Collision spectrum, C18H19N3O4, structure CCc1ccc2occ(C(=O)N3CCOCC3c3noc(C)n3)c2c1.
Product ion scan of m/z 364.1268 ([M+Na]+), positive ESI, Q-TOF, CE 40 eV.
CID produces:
109.0281,14 144.0571,17 173.0605,100
Collision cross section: 193.0
